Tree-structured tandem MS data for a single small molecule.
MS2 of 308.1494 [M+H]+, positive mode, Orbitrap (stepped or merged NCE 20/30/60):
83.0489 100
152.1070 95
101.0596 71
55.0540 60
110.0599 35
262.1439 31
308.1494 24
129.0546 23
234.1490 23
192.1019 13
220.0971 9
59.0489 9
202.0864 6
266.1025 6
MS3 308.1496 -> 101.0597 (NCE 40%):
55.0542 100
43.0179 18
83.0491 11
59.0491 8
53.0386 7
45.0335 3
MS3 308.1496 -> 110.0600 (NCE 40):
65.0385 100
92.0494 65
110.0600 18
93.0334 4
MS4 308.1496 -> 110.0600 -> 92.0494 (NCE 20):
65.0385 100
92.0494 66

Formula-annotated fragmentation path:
C16H22NO5+ -(C11H13NO3)-> C5H9O2+
C16H22NO5+ -(C10H14O4)-> C6H8NO+ -(H2O)-> C6H6N+
FORMULA: C16H21NO5
SMILES: CCCOc1ccccc1NC(=O)C1CC(C)C(C(=O)O)O1
